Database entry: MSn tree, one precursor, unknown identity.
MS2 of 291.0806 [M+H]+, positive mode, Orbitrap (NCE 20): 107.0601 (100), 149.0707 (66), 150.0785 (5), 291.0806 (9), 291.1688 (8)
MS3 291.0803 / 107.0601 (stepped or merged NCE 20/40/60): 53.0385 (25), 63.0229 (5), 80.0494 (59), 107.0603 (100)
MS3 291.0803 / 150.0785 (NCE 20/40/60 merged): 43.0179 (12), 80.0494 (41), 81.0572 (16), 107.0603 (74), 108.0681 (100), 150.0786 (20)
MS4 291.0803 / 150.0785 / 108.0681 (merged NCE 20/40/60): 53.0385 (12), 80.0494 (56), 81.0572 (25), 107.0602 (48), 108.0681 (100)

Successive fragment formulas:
C14H15N2O3S+, minus C8H8O3S gives C6H7N2+
C14H15N2O3S+, minus C6H5O2S gives C8H10N2O+, minus C2H2O gives C6H8N2+
Question: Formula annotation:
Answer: C14H14N2O3S
Question: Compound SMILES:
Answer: CC(=O)Nc1ccc(NS(=O)(=O)c2ccccc2)cc1
